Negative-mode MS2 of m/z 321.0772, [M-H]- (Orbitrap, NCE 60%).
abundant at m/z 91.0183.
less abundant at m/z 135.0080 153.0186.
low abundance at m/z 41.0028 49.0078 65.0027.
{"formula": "C19H14O5", "smiles": "O=C(COC(=O)c1ccc(O)cc1O)c1ccc2ccccc2c1", "name": "2-(2-naphthyl)-2-oxoethyl 2,4-dihydroxybenzoate"}
